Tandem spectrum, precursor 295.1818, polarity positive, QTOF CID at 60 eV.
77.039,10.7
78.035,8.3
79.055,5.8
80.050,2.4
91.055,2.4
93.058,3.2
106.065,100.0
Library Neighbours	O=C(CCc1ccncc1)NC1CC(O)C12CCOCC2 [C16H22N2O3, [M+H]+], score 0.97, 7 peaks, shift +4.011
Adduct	[M+H]+
Formula	C19H22N2O
Fragments	106.065 C7H8N+; 93.058 C6H7N+; 79.055 C6H7+; 78.035 C5H4N+; 77.039 C6H5+
Diagnostic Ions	91.055 = benzyl/tropylium, 77.039 = phenyl
Smiles	O=C(CCc1ccncc1)N1CCC(Cc2ccccc2)C1
Name	1-(3-benzylpyrrolidin-1-yl)-3-(pyridin-4-yl)propan-1-one
